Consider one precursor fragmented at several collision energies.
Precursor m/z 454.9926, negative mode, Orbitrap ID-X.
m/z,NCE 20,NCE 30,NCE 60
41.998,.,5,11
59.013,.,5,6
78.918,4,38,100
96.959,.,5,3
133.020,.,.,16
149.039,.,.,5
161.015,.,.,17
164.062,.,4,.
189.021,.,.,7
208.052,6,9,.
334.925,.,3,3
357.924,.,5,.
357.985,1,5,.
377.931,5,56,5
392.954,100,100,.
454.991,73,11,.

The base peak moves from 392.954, C15H8BrClFN4O-, at the lowest energy to 78.918, Br-, at the highest.
So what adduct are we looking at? [M-H]-. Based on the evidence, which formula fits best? C17H15BrClFN4O3. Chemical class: Organoheterocyclic compounds / Benzimidazoles. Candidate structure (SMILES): Cn1cnc2c(F)c(Nc3ccc(Br)cc3Cl)c(C(=O)NOCCO)cc21. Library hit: Selumetinib.
